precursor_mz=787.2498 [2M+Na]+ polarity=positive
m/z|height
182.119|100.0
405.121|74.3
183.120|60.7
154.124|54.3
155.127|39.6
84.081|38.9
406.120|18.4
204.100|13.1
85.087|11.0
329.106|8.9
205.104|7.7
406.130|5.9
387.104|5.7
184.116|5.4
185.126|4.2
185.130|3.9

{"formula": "C18H23ClN2O5", "fragments": "204.100 C10H15NNaO2+, 182.119 C10H16NO2+, 154.124 C9H16NO+, 84.081 C5H10N+", "rdbe": "8", "smiles": "c1(Cl)cc(NC(=O)C2CCCCN2C(=O)CCC)ccc1OCC(=O)O", "instrument": "Bruker timsTOF Pro 2", "collision_energy": "60 eV", "ccs": "270.8"}
